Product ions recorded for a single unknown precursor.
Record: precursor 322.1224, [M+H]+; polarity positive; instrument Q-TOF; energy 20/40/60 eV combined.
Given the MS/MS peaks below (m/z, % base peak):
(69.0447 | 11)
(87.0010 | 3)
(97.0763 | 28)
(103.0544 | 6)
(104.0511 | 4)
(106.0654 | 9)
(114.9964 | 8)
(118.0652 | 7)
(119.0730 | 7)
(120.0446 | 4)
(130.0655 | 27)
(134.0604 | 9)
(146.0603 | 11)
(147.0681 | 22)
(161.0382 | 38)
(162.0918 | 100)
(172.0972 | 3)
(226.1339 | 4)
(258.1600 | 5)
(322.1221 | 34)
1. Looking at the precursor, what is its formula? C15H20N3O3S+
2. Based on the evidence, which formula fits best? C15H19N3O3S
3. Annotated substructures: methoxy, aniline nitrogen, sulfonamide, benzene ring, imidazole
4. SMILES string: CCn1cncc1S(=O)(=O)N1CCCc2cccc(OC)c21
